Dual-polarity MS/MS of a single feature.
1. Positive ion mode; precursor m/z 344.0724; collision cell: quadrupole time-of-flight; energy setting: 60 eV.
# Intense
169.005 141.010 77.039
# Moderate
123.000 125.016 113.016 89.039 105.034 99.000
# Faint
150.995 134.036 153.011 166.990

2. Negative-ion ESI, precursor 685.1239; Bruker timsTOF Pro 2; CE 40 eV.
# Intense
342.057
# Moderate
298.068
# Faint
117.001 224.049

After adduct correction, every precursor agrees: 343.0651 from 344.0724 as [M+H]+, 343.0656 from 685.1239 as [2M-H]-.
Formula	C15H18ClNO4S
Fragments	from the [2M-H]- precursor, 342.057 C15H17ClNO4S-, 298.068 C14H17ClNO2S-, 117.001 C4H5O2S-
Smiles	C=CCN(Cc1cc(C(=O)O)ccc1Cl)C1CCS(=O)(=O)C1
